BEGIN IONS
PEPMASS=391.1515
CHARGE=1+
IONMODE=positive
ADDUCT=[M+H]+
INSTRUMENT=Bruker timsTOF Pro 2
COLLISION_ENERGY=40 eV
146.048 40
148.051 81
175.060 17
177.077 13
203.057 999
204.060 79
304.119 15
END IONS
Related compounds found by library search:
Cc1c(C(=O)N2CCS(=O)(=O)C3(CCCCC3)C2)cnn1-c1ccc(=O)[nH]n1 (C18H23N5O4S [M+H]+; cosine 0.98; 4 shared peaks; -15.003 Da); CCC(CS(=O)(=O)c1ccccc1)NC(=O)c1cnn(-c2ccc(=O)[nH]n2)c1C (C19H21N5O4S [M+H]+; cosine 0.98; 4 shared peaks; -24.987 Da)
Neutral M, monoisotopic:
390.1440
Suggest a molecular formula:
C20H18N6O3
Formula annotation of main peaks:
203.057 C9H7N4O2+, 148.051 C7H6N3O+
Key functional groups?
amide, nitrile, benzene ring, morpholine, pyrazole
Tentative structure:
Cc1c(C(=O)N2CCOC(c3cccc(C#N)c3)C2)cnn1-c1ccc(=O)[nH]n1
Common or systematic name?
3-{4-[5-methyl-1-(6-oxo-1,6-dihydropyridazin-3-yl)-1H-pyrazole-4-carbonyl]morpholin-2-yl}benzonitrile
